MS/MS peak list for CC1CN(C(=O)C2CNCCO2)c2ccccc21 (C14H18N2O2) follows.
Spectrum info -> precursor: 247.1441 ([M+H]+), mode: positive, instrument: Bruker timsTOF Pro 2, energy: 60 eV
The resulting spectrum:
      m/z         I
   77.039        18
   86.061        88
   91.055        45
  106.066        79
  115.055        31
  117.058        74
  118.066        49
  119.073        22
  130.066       100
  134.097        20
  146.097        19
Ion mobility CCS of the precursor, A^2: 159.4
